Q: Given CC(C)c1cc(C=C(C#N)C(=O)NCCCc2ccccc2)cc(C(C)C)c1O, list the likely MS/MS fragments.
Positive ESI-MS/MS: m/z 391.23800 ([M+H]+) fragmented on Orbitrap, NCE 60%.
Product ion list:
214.08666 [62] [C13H12NO2+]
199.06305 [44]
198.05516 [5]
196.07570 [4] [C13H10NO+]
187.07555 [8]
172.03954 [100]
159.08061 [7] [C11H11O+]
144.04452 [5]
136.11221 [6] [C9H14N+]
91.05424 [52] [C7H7+]
43.05437 [4] [C3H7+]
41.03873 [4] [C3H5+]
